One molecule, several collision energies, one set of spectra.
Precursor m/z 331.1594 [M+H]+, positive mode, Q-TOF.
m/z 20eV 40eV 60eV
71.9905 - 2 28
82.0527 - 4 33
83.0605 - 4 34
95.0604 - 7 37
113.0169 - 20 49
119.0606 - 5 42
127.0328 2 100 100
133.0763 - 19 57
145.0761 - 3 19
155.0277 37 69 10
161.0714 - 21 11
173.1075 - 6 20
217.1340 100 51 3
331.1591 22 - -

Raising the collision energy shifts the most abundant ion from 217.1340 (C13H17N2O+) to 127.0328 (C5H7N2S+).
{"fragments": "217.1340 C13H17N2O+; 173.1075 C11H13N2+; 161.0714 C9H9N2O+; 155.0277 C6H7N2OS+; 145.0761 C9H9N2+; 133.0763 C8H9N2+; 127.0328 C5H7N2S+; 119.0606 C7H7N2+", "formula": "C17H22N4OS", "smiles": "Cn1ccnc1SCC(=O)Nc1ccccc1N1CCCCC1"}
